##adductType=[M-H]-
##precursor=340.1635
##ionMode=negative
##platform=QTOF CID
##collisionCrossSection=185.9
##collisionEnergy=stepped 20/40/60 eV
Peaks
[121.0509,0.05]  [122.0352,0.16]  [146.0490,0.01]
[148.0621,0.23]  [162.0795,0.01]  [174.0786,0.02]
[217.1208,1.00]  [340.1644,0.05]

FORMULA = C15H19N9O
NAME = 4-{1-methyl-1H-pyrazolo[3,4-d]pyrimidin-4-yl}-N-[(1H-pyrazol-3-yl)methyl]piperazine-1-carboxamide
SMILES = Cn1ncc2c(N3CCN(C(=O)NCc4cc[nH]n4)CC3)ncnc21
